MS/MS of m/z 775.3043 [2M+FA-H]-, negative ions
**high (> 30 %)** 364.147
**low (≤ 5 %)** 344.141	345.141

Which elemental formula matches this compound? C21H20FN3O2
Product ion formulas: 364.147 C21H19FN3O2-; 344.141 C21H18N3O2-
Anyone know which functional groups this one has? amide, benzene ring, pyrazole, aryl fluoride
Enter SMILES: O=C(NCC1CCOC1c1ccccc1)c1c[nH]nc1-c1ccccc1F
Exam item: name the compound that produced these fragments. 3-(2-fluorophenyl)-N-{[(2R,3S)-2-phenyloxolan-3-yl]methyl}-1H-pyrazole-4-carboxamide
MS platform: Bruker timsTOF Pro 2
CE: 20/40/60 eV combined
